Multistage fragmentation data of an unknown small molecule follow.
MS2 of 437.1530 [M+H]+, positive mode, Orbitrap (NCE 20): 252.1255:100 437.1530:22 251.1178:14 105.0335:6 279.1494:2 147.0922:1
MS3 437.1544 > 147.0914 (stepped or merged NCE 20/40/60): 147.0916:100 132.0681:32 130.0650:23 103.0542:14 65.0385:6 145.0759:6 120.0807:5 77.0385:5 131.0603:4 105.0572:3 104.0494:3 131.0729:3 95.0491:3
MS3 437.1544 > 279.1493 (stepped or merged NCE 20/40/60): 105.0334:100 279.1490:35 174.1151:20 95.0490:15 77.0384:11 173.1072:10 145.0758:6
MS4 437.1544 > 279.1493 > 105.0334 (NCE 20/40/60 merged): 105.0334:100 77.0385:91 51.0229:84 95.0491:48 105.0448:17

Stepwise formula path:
C24H25N2O4S+ -(C15H14O4S)-> C9H11N2+
Write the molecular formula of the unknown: C24H24N2O4S. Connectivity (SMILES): O=C(c1ccccc1)N1CCCc2cc(NS(=O)(=O)CCOc3ccccc3)ccc21.
